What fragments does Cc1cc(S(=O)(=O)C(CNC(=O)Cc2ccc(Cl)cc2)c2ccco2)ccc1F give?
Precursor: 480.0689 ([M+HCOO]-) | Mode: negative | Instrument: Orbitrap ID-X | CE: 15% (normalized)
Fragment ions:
BIG PEAKS (over 30%):
41.9980 / 168.0211
MID-SIZE PEAKS (5 to 30%):
44.9977 / 173.0069 / 253.0330 / 434.0624
